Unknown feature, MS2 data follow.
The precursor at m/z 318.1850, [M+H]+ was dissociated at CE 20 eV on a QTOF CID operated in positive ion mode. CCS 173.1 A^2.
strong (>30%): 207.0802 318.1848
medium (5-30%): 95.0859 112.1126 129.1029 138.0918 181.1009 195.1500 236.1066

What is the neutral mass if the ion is [M+H]+? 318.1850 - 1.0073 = 317.1777 Da.
Elemental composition C14H27N3O3S (+1.3 ppm, RDBE 3), picked from 20 formulas within 10 ppm.
Candidate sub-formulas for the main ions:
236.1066 C8H18N3O3S+, loss of C6H10
207.0802 C7H15N2O3S+, loss of C7H13N
195.1500 C11H19N2O+, loss of C3H9NO2S
138.0918 C8H12NO+, loss of C6H16N2O2S
129.1029 C6H13N2O+, loss of C8H15NO2S
112.1126 C7H14N+, loss of C7H14N2O3S
95.0859 C7H11+, loss of C7H17N3O3S
Portions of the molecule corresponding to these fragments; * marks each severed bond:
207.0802 *C(=O)NCCCN(CC)S(C)(=O)=O
195.1500 *CCCNC(=O)N1CC2C(C1)C2(C)C
138.0918 *C(=O)N1CC2C(C1)C2(C)C
129.1029 *C(=O)NCCCN(*)CC
Identified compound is N-[3-(N-ethylmethanesulfonamido)propyl]-6,6-dimethyl-3-azabicyclo[3.1.0]hexane-3-carboxamide; C14H27N3O3S; CC1(C)C2CN(C(=O)NCCCN(CC)S(C)(=O)=O)CC21
